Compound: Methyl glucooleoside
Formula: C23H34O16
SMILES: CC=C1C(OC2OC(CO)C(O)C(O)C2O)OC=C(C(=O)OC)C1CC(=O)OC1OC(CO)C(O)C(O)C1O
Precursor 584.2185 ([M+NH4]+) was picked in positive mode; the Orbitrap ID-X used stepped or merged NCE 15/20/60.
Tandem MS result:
95.0488 (23) = C6H7O+, 123.0437 (8) = C7H7O2+, 151.0388 (62) = C8H7O3+, 165.0546 (98) = C9H9O3+, 183.0652 (3) = C9H11O4+, 193.0497 (7) = C10H9O4+, 207.0654 (9) = C11H11O4+, 211.0605 (8) = C10H11O5+, 225.0761 (100) = C11H13O5+, 243.0865 (35) = C11H15O6+, 369.1184 (8) = C17H21O9+, 387.1293 (7) = C17H23O10+
